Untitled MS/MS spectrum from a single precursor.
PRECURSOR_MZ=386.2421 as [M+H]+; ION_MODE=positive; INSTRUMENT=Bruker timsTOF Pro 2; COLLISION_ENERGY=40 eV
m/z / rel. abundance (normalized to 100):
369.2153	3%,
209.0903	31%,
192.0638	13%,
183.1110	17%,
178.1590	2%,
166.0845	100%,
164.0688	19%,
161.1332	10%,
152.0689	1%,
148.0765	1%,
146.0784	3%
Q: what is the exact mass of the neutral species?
385.2341
What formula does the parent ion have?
C20H31F3N3O+
Label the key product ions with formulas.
209.0903 C8H12F3N2O+; 192.0638 C8H9F3NO+; 183.1110 C7H14F3N2+; 166.0845 C7H11F3N+; 164.0688 C7H9F3N+
Can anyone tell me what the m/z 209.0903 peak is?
C8H12F3N2O+
From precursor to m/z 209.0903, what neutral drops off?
C12H19N
Elemental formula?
C20H30F3N3O
Count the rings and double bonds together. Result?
6
Notes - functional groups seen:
primary amine, urea, benzene ring, piperidine, trifluoromethyl
Structure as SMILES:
CC(C)(C)c1cccc(CCNC(=O)N2CCC(C(F)(F)F)C(CN)C2)c1
